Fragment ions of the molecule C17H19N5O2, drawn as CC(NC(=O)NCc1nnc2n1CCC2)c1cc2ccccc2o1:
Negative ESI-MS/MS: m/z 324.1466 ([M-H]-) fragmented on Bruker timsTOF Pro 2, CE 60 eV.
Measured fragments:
[93.0346:12]  [95.0248:9]  [96.0326:73]  [117.0439:12]  [119.0513:100]  [120.0472:13]
Collision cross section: 174.0
